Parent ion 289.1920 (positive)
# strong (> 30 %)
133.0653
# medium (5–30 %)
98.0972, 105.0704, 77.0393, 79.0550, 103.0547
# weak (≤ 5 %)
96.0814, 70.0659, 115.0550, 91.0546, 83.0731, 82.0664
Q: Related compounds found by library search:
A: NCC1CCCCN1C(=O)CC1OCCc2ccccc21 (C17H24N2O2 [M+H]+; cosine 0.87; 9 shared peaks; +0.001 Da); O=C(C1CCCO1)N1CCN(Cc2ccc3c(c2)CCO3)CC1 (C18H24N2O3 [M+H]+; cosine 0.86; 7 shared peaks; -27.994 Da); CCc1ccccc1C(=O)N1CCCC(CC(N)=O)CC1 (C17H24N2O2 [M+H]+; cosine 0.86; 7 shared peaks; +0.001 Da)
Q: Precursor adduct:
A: [M+H]+
Q: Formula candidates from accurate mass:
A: C10H24N8S (+0.9 ppm), C17H24N2O2 (+3.3 ppm), C12H25ClN6 (+6.2 ppm), C12H24F4N2O (+7.8 ppm), C10H21FN8O (+8.6 ppm); 11 CHNOPSFCl formulas within 10 ppm
Q: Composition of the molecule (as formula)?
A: C17H24N2O2
Q: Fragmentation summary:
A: 133.0653 C9H9O+; 105.0704 C8H9+; 98.0972 C6H12N+
Q: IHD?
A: 7
Q: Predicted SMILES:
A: O1CCc2cc(CC(=O)N(C)C3CCN(C)CC3)ccc21
Q: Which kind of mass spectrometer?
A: Bruker timsTOF Pro 2
Q: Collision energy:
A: 60 eV
